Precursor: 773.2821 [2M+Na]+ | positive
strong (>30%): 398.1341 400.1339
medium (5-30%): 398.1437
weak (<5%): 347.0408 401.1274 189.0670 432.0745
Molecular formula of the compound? C18H22ClN5O2
How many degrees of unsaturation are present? 10
Which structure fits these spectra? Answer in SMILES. C1CCOc2c(Cl)cccc2C1NC(=O)c1nnn(C2CCNC2)c1C
Instrument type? Bruker timsTOF Pro 2
Collision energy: 40 eV
CCS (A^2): 264.3
